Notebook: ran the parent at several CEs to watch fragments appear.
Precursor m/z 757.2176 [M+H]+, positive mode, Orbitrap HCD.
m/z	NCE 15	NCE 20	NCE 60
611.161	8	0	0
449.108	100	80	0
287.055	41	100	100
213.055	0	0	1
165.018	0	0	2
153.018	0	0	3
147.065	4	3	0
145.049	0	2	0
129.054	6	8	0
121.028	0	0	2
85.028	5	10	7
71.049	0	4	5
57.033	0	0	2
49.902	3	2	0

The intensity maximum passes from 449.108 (C21H21O11+) at low energy to 287.055 (C15H11O6+) at high energy.
Q: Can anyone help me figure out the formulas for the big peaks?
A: 449.108 C21H21O11+, 287.055 C15H11O6+, 85.028 C4H5O2+
Q: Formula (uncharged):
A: C33H40O20
Q: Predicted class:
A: Flavonoid glycosides
Q: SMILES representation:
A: CC1OC(OC2C(Oc3c(-c4ccc(O)cc4)oc4cc(OC5OC(CO)C(O)C(O)C5O)cc(O)c4c3=O)OC(CO)C(O)C2O)C(O)C(O)C1O
Q: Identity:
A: Kaempferol 3-O-neohesperidoside 7-O-glucoside
